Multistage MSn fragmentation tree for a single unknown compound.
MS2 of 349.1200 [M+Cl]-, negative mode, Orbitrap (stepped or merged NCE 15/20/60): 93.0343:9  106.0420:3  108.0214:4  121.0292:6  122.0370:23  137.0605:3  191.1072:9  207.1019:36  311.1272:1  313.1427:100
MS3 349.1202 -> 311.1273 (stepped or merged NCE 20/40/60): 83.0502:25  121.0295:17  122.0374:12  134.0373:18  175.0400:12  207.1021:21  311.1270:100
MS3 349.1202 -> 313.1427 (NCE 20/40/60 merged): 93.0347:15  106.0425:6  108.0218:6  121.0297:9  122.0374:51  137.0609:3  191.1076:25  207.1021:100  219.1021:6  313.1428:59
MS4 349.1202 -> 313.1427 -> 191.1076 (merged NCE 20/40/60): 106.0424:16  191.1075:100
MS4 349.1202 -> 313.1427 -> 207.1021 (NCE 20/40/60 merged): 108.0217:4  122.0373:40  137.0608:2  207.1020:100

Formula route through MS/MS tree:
C19H22ClO4- -(ClH3)-> C19H19O4-
C19H22ClO4- -(ClH)-> C19H21O4- -(C7H6O2)-> C12H15O2-
C19H22ClO4- -(ClH)-> C19H21O4- -(C7H6O)-> C12H15O3-
Q: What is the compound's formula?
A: C19H22O4
Q: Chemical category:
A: Diarylheptanoids / Linear diarylheptanoids
Q: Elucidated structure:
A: O=C(CCCCc1ccc(O)cc1)CCc1ccc(O)c(O)c1
Q: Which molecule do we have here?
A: 1-(3,4-dihydroxyphenyl)-7-(4-hydroxyphenyl)heptan-3-one
